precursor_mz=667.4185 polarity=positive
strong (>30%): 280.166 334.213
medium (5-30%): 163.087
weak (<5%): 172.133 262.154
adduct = [2M+H]+
formula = C18H27N3O3
smiles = C1CN(C(=O)c2n[nH]c3c2CCCCC3)CC(COCC2CC2)O1
instrument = Bruker timsTOF Pro 2
collision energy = 40 eV
ccs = 269.7
